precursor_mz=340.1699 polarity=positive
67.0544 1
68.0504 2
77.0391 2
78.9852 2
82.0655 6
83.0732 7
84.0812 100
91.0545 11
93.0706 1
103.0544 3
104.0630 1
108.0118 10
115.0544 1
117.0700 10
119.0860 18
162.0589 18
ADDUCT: [M+H]+
FORMULA: C16H25N3O3S
FRAGMENTS: 162.0589 C6H12NO2S+; 119.0860 C9H11+; 108.0118 C2H6NO2S+; 91.0545 C7H7+; 84.0812 C5H10N+
NAME: 1-(1-methanesulfonylpiperidin-3-yl)-3-[2-(2-methylphenyl)ethyl]urea
SMILES: Cc1ccccc1CCNC(=O)NC1CCCN(S(C)(=O)=O)C1
INSTRUMENT: Bruker timsTOF Pro 2
COLLISION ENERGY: 60 eV
CCS: 175.0
